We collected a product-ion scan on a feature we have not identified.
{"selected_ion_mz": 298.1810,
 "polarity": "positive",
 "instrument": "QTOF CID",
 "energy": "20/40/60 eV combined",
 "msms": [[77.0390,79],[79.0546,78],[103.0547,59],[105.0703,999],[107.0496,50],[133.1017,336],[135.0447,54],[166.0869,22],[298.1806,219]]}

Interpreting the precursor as [M+H]+ gives M = 298.1810 - 1.0073, i.e. 297.1737 Da.
Even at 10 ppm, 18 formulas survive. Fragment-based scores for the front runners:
C12H23N7S +0.5 ppm, 92%
C16H24FNO3 -1.0 ppm, 100%
C19H23NO2 +2.8 ppm, 100%
C12H20FN7O +8.0 ppm, 95%
C16H27NO2S -8.5 ppm, 100%
Result: C19H23NO2 (+2.8 ppm, RDBE 9). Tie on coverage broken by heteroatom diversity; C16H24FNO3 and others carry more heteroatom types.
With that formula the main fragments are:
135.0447 C8H7O2+, loss of C11H17N
133.1017 C10H13+, loss of C9H11NO2
107.0496 C7H7O+, loss of C12H17NO
105.0703 C8H9+, loss of C11H15NO2
103.0547 C8H7+, loss of C11H17NO2
79.0546 C6H7+, loss of C13H17NO2
77.0390 C6H5+, loss of C13H19NO2; phenyl
Thus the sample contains 4-({methyl[1-(4-methylphenyl)propan-2-yl]amino}methyl)benzoic acid (C19H23NO2), drawn as Cc1ccc(CC(C)N(C)Cc2ccc(C(=O)O)cc2)cc1.
